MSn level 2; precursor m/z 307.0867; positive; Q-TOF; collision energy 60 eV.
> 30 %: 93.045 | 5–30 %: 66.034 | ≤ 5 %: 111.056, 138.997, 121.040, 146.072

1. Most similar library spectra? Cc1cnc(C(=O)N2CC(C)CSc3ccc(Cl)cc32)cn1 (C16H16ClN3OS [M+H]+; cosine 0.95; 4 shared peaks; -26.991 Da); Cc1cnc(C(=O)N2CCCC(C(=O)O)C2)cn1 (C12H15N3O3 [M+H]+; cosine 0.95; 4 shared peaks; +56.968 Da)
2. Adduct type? [M+H]+
3. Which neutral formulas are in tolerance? C13H14N4O3S (+2.5 ppm), C16H10F4N2 (+4.6 ppm), C9H14N4O8 (-5.7 ppm), C17H16ClFO2 (-9.4 ppm); 64 CHNOPSFCl formulas within 10 ppm
4. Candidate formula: C13H14N4O3S
5. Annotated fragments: 93.045 C5H5N2+
6. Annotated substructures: ester, amide, thiazole
7. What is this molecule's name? ethyl 2-[2-(5-methylpyrazine-2-amido)-1,3-thiazol-4-yl]acetate
8. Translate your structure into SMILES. CCOC(=O)Cc1csc(NC(=O)c2cnc(C)cn2)n1
